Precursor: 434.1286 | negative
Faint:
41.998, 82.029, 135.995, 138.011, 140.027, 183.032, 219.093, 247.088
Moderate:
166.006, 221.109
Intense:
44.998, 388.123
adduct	[M+HCOO]-
formula	C20H21ClFN3O2
precursor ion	C21H22ClFN3O4-
smiles	O=C(NCc1ccc(Cl)cc1)NCC1CC(=O)N(Cc2ccc(F)cc2)C1
instrument	Orbitrap ID-X
collision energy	30% (normalized)
